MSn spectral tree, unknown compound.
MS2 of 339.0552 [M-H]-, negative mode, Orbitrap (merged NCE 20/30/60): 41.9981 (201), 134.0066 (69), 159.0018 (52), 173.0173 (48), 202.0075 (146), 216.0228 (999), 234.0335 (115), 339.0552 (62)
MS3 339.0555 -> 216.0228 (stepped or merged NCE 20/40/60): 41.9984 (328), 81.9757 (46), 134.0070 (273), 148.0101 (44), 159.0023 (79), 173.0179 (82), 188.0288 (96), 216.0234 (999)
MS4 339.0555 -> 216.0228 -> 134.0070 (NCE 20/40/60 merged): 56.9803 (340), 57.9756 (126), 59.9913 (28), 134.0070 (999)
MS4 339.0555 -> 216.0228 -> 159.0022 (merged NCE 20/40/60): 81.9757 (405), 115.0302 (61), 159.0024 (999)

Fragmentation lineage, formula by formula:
C16H11N4O3S- -(C6H5NO2)-> C10H6N3OS- -(C2H3NO)-> C8H3N2S-
1. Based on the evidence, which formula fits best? C16H12N4O3S
2. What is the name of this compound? N-(2-furylmethyl)-2-(4-oxopyrido[3',2':4,5]thieno[3,2-d]pyrimidin-3(4H)-yl)acetamide
3. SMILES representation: O=C(Cn1cnc2c(sc3ncccc32)c1=O)NCc1ccco1
